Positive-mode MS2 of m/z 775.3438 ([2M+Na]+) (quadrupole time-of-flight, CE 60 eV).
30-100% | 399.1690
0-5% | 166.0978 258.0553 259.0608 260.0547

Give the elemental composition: C23H24N2O3. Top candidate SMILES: CN(Cc1ccco1)C(=O)C1CCN(C(=O)c2cccc3ccccc23)CC1.
